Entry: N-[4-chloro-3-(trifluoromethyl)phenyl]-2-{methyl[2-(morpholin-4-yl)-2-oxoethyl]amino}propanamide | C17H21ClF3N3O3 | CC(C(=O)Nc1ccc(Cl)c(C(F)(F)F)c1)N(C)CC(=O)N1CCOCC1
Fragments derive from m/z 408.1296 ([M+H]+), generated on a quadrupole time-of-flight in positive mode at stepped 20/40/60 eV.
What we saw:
major: 185.129. moderate: 70.065 208.014 293.067 408.130. minor: 100.076.
CCS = 199.2
